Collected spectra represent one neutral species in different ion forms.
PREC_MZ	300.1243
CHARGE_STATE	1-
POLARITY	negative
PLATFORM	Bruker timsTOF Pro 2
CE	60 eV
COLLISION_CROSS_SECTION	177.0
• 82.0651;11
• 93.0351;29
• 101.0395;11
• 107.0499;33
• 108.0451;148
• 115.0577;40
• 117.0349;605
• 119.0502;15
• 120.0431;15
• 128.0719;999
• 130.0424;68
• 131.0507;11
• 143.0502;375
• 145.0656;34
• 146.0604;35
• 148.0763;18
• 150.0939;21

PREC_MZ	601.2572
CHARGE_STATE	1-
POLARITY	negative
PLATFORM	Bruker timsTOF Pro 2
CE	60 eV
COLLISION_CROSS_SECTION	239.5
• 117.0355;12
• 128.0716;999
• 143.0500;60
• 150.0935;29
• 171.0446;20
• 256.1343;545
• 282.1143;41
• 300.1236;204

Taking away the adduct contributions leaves 301.1316 from 300.1243 as [M-H]-, 301.1322 from 601.2572 as [2M-H]-.
So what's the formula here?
C17H19NO4
Annotate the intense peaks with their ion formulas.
from the [M-H]- precursor, 143.0502 C10H7O-, 130.0424 C9H6O-, 128.0719 C6H10NO2-, 117.0349 C8H5O-, 108.0451 C6H6NO-
Structure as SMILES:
O=C(O)C1CCCCN1C(=O)CCc1cc2ccccc2o1
